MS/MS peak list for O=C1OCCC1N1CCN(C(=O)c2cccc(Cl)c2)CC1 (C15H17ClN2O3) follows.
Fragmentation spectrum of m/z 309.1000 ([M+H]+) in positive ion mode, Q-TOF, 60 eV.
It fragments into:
74.016 [3%], 75.023 [10%], 111.000 [100%], 138.997 [26%]
CCS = 173.3
